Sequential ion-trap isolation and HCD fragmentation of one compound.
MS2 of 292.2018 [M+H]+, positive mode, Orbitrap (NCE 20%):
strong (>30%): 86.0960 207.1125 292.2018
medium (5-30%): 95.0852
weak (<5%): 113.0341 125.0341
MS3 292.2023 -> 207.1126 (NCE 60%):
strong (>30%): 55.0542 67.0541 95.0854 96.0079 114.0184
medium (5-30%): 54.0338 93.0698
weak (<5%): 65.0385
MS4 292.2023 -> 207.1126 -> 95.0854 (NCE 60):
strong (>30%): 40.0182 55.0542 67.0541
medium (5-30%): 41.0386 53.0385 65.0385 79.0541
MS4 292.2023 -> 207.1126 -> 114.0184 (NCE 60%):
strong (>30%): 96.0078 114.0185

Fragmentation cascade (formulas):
C16H26N3O2+ -(C5H11N)-> C11H15N2O2+ -(C4H4N2O2)-> C7H11+
- Elemental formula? C16H25N3O2
- SMILES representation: O=C(NCC1(N2CCCCC2)CCCCC1)c1ccon1
